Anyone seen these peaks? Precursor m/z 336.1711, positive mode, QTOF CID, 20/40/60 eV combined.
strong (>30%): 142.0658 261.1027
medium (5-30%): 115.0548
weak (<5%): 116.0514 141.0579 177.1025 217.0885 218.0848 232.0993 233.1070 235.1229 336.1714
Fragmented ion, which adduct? [M+H]+
Neutral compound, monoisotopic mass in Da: 335.1634
Give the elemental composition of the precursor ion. C20H22N3O2+
Elemental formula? C20H21N3O2
IHD? 12
Structural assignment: CC(CO)NC(=O)c1ccc(NCc2cccc3cccnc23)cc1
Chemical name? N-(1-hydroxypropan-2-yl)-4-{[(quinolin-8-yl)methyl]amino}benzamide
